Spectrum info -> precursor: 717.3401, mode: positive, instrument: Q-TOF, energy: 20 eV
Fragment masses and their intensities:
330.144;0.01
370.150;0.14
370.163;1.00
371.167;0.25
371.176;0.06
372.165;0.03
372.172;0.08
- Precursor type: [2M+Na]+
- Molecular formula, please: C20H21N5O
- For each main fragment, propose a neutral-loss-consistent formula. 370.163 C20H21N5NaO+
